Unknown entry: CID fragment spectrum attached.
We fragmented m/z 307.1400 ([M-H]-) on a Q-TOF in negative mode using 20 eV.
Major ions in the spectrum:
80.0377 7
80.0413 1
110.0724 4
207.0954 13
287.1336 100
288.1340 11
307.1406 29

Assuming [M-H]-, what neutral mass results? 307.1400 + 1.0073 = 308.1473 Da.
Only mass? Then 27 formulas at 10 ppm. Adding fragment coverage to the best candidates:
C15H21FN4S +0.6 ppm, 92%
C13H23F2N2O2P +2.5 ppm, 92%
C12H22F2N4OS -3.1 ppm, 92%
C12H19F3N4O2 +4.1 ppm, 91%
C15H18F2N4O +7.8 ppm, 91%
Explained-intensity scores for C15H21FN4S and C13H23F2N2O2P are indistinguishable; the molecular formula is C15H21FN4S (+0.6 ppm, RDBE 7).
Given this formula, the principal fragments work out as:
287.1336 C15H19N4S-, loss of hydrogen fluoride (FH)
207.0954 C11H15N2S-, loss of C4H5FN2
110.0724 C5H8N3-, loss of C10H12FNS
80.0377 C4H4N2-, loss of C11H16FN2S
Pretty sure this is {[(2S,4S)-4-fluoro-1-[(thiophen-2-yl)methyl]pyrrolidin-2-yl]methyl}[(1H-imidazol-2-yl)methyl]methylamine, C15H21FN4S, SMILES c1(CN(C)CC2CC(F)CN2Cc2cccs2)ncc[nH]1.
